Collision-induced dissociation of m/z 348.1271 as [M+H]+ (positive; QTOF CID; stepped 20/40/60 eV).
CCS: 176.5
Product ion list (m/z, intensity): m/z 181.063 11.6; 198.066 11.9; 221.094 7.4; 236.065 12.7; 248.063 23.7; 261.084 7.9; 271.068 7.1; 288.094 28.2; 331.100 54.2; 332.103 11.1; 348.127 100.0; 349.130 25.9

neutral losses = H3N (ammonia) to 331.100
formula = C16H15F2N5O2
smiles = N#Cc1cnc2ccc(OC(F)F)cc2c1N1CCC(NC(N)=O)C1
